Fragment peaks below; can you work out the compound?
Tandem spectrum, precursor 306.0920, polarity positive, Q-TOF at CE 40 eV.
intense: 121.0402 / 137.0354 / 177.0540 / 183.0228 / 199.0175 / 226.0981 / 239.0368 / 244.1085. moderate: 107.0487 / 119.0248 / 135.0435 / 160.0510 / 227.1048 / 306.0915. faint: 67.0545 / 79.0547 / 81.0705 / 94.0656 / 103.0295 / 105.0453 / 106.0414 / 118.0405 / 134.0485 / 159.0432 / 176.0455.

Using [M+H]+, the arithmetic 306.0920 - 1.0073 gives 305.0847 Da for M.
Tolerance 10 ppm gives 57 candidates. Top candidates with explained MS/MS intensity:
C11H16FN3O4S +0.6 ppm, 97%
C12H20NO4PS -1.1 ppm, 99%
C14H15N3O3S +4.3 ppm, 100%
Fragment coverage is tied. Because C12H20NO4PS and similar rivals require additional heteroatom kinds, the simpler C14H15N3O3S is chosen (+4.3 ppm; RDBE 9).
Subformula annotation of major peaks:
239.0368 C9H9N3O3S+, loss of C5H7
227.1048 C13H13N3O+, loss of CH3O2S
226.0981 C13H12N3O+, loss of CH4O2S
160.0510 C8H6N3O+, loss of C6H10O2S
121.0402 C6H5N2O+, loss of C8H11NO2S
119.0248 C6H3N2O+, loss of C8H13NO2S
67.0545 C5H7+, loss of C9H9N3O3S
Match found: C14H15N3O3S / CS(=O)(=O)c1cc(-c2noc(CC3C=CCC3)n2)ccn1
Can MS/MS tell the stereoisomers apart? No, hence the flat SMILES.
